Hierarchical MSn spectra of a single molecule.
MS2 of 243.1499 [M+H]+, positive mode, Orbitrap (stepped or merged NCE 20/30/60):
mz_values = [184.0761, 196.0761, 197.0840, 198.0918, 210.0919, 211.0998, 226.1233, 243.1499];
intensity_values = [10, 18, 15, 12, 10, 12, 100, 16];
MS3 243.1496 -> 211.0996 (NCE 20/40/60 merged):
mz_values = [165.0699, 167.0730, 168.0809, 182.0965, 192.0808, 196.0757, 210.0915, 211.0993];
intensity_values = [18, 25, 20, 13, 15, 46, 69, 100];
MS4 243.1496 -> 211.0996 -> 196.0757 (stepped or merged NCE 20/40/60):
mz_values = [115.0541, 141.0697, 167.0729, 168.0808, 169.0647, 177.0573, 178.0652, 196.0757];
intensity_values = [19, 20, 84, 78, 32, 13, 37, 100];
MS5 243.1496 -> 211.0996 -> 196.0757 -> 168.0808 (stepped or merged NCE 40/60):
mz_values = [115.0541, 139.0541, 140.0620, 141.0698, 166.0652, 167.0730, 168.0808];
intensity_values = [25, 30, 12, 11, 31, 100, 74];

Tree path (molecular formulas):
C15H19N2O+ -(CH6N)-> C14H13NO+ -(CH3)-> C13H10NO+ -(CO)-> C12H10N+
Formula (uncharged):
C15H18N2O
Which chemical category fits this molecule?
Quinolines and derivatives / Quinolones and derivatives
NP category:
Alkaloids > Pseudoalkaloids > Terpenoid alkaloids
Best-matching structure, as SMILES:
CC=C1C2C=C(C)CC1(N)c1ccc(=O)[nH]c1C2
What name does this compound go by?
Huperzine A
Which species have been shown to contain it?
Huperzia serrata, Phlegmariurus varius, Huperzia selago, Phlegmariurus yunnanensis and others
